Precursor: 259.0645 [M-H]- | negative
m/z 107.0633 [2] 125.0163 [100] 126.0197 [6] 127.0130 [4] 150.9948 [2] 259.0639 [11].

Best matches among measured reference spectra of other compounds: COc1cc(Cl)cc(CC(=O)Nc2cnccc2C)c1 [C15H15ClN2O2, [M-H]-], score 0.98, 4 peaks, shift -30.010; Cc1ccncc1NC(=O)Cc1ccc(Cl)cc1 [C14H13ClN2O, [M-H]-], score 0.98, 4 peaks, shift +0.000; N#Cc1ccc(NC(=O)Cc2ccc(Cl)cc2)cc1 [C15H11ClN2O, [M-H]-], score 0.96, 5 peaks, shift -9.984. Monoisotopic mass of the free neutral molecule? 260.0716. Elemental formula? C14H13ClN2O. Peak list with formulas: 125.0163 C7H6Cl-. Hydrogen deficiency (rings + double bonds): 9. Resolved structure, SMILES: c1cc(Cl)ccc1CC(=O)Nc1cccnc1C. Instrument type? Bruker timsTOF Pro 2. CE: 20/40/60 eV combined. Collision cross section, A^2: 161.6.
